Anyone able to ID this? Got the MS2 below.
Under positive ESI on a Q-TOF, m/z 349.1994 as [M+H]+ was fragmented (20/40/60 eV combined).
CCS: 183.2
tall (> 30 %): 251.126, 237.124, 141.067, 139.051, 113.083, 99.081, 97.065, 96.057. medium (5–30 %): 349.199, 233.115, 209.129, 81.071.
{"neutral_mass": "348.1910", "precursor_ion": "C16H25N6O3+", "fragments": "251.126 C10H15N6O2+, 237.124 C12H17N2O3+, 141.067 C6H9N2O2+, 139.051 C6H7N2O2+, 113.083 C4H9N4+, 99.081 C6H11O+, 97.065 C6H9O+, 96.057 C4H6N3+", "formula": "C16H24N6O3", "rdbe": "8", "groups": "amide, pyrazole", "smiles": "C1(COc2c(C(=O)NCc3cnn(C)n3)c(C)nn2C)CCCCO1", "name": "1,3-dimethyl-N-[(2-methyl-2H-1,2,3-triazol-4-yl)methyl]-5-[(oxan-2-yl)methoxy]-1H-pyrazole-4-carboxamide"}
